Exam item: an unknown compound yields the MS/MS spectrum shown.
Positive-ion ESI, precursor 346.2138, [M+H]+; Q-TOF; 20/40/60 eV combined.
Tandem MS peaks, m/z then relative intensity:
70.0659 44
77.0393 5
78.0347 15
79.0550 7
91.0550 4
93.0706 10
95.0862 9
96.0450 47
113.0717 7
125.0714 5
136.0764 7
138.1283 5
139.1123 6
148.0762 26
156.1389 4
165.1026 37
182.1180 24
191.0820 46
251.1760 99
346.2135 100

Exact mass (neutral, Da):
345.2052
Fragment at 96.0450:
C5H6NO+
The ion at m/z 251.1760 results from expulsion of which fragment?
C5H5NO
What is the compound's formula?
C19H27N3O3
RDBE:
8
Proposed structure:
O=C(NCC1CCOC2(CCC2)C1)N1CCC(Oc2ccccn2)C1
